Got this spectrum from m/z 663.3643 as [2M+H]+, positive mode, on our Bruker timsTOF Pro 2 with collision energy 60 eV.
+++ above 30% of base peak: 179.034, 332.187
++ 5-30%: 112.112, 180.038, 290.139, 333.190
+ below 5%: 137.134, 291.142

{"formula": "C19H25NO4", "rdbe": "8", "groups": "carboxylic acid, amide, benzene ring, piperidine", "smiles": "C=CCC1N(C(=O)c2cccc(OCC(=O)O)c2)CCCC1(C)C"}
